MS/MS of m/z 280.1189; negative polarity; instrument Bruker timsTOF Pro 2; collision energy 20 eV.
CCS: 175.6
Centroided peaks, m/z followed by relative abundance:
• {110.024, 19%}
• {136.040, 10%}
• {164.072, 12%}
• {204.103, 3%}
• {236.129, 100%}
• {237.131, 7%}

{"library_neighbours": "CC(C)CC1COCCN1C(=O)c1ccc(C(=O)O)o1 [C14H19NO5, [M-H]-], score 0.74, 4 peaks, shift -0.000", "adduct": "[M-H]-", "neutral_mass": "281.1263", "candidate_formulas": "C14H19NO5 (-0.5 ppm), C9H20ClN5O3 (+2.5 ppm), C8H20N5O4P (+3.2 ppm), C15H23NS2 (-3.6 ppm), C11H20FNO6 (-4.6 ppm); 17 CHNOPSFCl formulas within 10 ppm", "formula": "C14H19NO5", "neutral_losses": "CO2 (carbon dioxide) to 236.129", "rdbe": "6", "smiles": "COC1(C)CC(NC(=O)c2ccc(C(=O)O)o2)C1(C)C", "name": "5-[(3-methoxy-2,2,3-trimethylcyclobutyl)carbamoyl]furan-2-carboxylic acid"}
